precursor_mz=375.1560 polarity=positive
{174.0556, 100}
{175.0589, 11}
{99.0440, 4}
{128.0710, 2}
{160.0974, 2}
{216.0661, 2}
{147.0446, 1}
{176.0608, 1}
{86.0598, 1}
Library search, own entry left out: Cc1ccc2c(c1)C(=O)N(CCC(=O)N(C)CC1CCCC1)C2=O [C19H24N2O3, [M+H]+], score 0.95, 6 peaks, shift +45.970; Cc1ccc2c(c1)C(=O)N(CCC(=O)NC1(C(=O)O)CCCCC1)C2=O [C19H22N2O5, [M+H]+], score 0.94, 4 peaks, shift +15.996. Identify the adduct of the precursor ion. [M+H]+. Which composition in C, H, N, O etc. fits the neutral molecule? C19H22N2O6. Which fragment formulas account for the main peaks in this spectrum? 174.0556 C10H8NO2+, 99.0440 C5H7O2+. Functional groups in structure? ester; amide; imide; methoxy; benzene ring; morpholine. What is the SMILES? COC(=O)CC1CN(C(=O)CCN2C(=O)c3ccc(C)cc3C2=O)CCO1. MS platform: Bruker timsTOF Pro 2. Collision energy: 40 eV. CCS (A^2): 190.6.
